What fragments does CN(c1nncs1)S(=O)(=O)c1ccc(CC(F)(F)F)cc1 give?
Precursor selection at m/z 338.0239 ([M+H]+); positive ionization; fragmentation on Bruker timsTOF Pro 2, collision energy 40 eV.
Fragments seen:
M/Z = 109.0455 114.0130 115.0207 119.0302 139.0362 147.0361 159.0426 177.0528 181.0595 187.0488 207.0098 223.0039 338.0244
intensity = 999 292 346 44 371 28 810 94 24 531 178 60 43
label = - - [C5H7OS+] - - - [C8H6F3+] - - - - [C8H6F3O2S+] [C11H11F3N3O2S2+]
